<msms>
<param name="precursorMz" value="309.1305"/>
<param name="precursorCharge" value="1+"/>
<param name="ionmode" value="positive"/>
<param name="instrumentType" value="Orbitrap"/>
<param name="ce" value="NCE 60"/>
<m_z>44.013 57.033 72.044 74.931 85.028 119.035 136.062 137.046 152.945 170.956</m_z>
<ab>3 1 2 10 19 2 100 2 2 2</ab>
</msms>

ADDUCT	[M+H]+
FORMULA	C12H16N6O4
FRAGMENTS	136.062 C5H6N5+, 85.028 C4H5O2+
DIAGNOSTIC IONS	136.062 = protonated adenine
CLASS	Nucleosides, nucleotides, and analogues / Purine nucleosides
GROUPS	amide, alcohol, imidazole, pyrimidine
SMILES	CCNC(=O)C1OC(n2cnc3c(N)ncnc32)C(O)C1O
NAME	N-ETHYL-5'-CARBOXAMIDO ADENOSINE
